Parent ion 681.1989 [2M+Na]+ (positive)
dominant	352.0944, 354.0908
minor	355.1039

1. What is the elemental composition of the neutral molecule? C16H16ClN5O
2. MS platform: Bruker timsTOF Pro 2
3. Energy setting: 40 eV
4. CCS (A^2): 245.1
